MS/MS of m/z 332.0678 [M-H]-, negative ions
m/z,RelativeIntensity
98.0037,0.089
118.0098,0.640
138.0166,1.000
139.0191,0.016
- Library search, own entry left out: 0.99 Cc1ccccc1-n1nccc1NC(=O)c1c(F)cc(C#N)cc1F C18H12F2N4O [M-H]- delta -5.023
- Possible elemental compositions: C16H13F2N3OS (+1.0 ppm), C17H16ClNO4 (-5.1 ppm), C11H16N3O7P (+7.5 ppm), C10H12FN5O7 (+9.0 ppm); 83 CHNOPSFCl formulas within 10 ppm
- Which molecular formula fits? C16H13F2N3OS
- Identify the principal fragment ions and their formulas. 138.0166 C7H2F2N-, 118.0098 C7HFN-, 98.0037 C7N-
- Top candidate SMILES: N#Cc1cc(F)c(C(=O)NC2(c3nccs3)CCCC2)c(F)c1
- MS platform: Bruker timsTOF Pro 2
- Collision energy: stepped 20/40/60 eV
- Collision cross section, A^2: 172.8
